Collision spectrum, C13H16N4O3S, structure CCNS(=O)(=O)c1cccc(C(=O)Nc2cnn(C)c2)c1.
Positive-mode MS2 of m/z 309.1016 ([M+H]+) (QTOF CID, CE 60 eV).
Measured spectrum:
# M/Z|Relative intensity
74.0157|12
75.0234|45
76.0310|50
77.0391|44
89.0394|23
90.0347|12
90.0468|23
91.0549|21
104.0265|41
105.0340|52
108.0814|12
109.0405|35
114.0347|12
117.0584|54
118.0417|13
127.0424|22
128.0502|25
136.0766|12
145.0535|100
153.0460|26
